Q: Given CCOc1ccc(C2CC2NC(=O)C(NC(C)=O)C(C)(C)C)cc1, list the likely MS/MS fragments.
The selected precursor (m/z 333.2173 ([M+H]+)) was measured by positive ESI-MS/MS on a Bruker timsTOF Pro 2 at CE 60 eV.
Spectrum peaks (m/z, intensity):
69.0696|0.12 <C5H9+>
71.0736|0.04
77.0383|0.06 <C6H5+>
79.0522|0.07
86.0971|1.00 <C5H12N+>
103.0541|0.05 <C8H7+>
105.0709|0.34 <C8H9+>
107.0509|0.05 <C7H7O+>
115.0503|0.05 <C4H7N2O2+>
115.0550|0.06 <C9H7+>
133.0666|0.13 <C9H9O+>
134.0571|0.08
